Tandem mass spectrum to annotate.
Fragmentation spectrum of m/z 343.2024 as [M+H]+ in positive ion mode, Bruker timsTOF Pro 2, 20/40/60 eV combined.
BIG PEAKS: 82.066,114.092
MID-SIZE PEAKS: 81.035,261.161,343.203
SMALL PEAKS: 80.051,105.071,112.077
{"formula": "C20H26N2O3", "smiles": "COC1CC(C(=O)N(Cc2cccc(C)c2)Cc2ccco2)N(C)C1"}
